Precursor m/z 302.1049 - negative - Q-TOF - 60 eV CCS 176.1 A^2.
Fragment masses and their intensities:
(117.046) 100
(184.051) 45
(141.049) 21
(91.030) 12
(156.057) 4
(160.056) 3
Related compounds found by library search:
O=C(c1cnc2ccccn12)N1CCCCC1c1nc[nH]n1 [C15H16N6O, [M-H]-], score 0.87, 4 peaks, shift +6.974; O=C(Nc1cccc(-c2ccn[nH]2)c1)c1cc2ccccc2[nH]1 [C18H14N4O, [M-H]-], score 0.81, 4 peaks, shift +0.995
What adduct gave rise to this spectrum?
[M-H]-
Proposed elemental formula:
C17H13N5O
Composition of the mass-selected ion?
C17H12N5O-
Identify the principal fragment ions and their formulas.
184.051 C10H6N3O-; 156.057 C9H6N3-; 117.046 C7H5N2-
Which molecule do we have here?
N-[4-(1H-imidazol-2-yl)phenyl]imidazo[1,2-a]pyridine-6-carboxamide
Propose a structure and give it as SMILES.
c12ccc(C(=O)Nc3ccc(-c4ncc[nH]4)cc3)cn1ccn2
